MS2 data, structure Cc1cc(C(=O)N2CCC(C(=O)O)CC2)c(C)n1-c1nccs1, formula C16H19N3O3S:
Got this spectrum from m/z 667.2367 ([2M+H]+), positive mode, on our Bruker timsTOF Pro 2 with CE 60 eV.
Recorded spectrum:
mz,intensity
205.043,100
128.070,15
138.056,14
Collision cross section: 244.0
